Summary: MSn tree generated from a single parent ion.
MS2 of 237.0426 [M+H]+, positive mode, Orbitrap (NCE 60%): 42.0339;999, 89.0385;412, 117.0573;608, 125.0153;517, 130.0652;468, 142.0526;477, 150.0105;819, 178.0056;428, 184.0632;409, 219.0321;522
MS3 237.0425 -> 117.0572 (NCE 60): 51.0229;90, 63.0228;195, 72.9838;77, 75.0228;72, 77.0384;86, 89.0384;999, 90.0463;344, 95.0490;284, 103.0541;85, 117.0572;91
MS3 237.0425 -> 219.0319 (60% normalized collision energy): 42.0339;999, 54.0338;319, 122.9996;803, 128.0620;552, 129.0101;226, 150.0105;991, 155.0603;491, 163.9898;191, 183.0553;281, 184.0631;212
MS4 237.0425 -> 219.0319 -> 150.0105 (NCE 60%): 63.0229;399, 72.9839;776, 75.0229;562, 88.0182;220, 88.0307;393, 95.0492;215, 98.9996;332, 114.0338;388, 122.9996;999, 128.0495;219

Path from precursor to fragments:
C11H10ClN2O2+ -(H2O)-> C11H8ClN2O+
1. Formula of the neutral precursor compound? C11H9ClN2O2
2. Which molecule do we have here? 3-(2-chlorophenyl)-1-methyl-1H-pyrazole-4-carboxylic acid
3. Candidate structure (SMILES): Cn1cc(C(=O)O)c(-c2ccccc2Cl)n1
